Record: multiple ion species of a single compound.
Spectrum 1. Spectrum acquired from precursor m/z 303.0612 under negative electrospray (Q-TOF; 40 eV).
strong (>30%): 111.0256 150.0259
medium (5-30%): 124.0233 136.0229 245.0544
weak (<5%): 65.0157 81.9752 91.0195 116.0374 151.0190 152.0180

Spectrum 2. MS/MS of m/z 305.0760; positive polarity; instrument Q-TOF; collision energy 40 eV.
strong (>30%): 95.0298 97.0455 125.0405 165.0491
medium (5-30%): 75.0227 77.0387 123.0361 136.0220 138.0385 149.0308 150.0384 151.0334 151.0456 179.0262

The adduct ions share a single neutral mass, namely 304.0685 from 303.0612 as [M-H]-, 304.0687 from 305.0760 as [M+H]+.
Q: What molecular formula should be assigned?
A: C15H13FN2O2S
Q: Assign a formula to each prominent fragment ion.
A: from the [M-H]- precursor, 245.0544 C13H10FN2S-, 150.0259 C7H6N2S-, 136.0229 C7H6NS-, 111.0256 C6H4FO-, 91.0195 C6H3O-
Q: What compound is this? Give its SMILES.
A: Cc1sc(NC(=O)COc2ccc(F)cc2)c(C#N)c1C
